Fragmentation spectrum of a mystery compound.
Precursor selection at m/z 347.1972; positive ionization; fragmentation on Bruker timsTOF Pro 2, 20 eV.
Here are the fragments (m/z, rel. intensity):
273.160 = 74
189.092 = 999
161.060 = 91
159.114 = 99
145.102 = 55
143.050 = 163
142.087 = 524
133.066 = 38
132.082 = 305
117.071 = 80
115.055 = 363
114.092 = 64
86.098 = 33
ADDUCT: [M+H]+
FORMULA: C19H26N2O4
SMILES: CCOC(=O)C1(NC(=O)CNC(=O)C(C)CC)CCc2ccccc21
